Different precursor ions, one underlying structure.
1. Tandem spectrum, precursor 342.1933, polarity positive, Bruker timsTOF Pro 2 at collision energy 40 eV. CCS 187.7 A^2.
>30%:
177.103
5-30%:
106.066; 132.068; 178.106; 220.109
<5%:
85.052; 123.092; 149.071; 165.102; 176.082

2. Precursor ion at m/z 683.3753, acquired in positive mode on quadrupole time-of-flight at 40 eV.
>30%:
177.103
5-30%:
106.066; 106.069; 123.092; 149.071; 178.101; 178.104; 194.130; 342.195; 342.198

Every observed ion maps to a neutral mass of 341.1860 from 342.1933 as [M+H]+; 341.1840 from 683.3753 as [2M+H]+.
Identify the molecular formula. C18H23N5O2
Which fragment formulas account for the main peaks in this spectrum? from the [M+H]+ precursor, 220.109 C11H14N3O2+; 177.103 C10H13N2O+; 176.082 C9H10N3O+; 132.068 C8H8N2+; 106.066 C7H8N+
What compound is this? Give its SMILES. c1(CNC(=O)NC(C)c2ccccn2)ccc(N2CCOCC2)nc1
So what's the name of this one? 3-{[6-(morpholin-4-yl)pyridin-3-yl]methyl}-1-[1-(pyridin-2-yl)ethyl]urea
